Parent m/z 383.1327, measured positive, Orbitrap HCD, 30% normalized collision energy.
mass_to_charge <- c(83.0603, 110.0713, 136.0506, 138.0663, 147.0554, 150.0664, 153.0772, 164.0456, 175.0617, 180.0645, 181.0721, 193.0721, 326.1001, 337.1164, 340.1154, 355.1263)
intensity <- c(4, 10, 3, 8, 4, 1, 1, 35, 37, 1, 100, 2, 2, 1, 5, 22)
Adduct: [M+H]+
Formula: C15H14N10O3
Fragments: 181.0721 C7H9N4O2+; 175.0617 C8H7N4O+; 164.0456 C7H6N3O2+
Rdbe: 14
Groups: amide, imide, urea, pyridine, imidazole
Smiles: Cn1ccnc1C1(CNC(=O)c2ccc(-c3nn[nH]n3)cn2)NC(=O)NC1=O
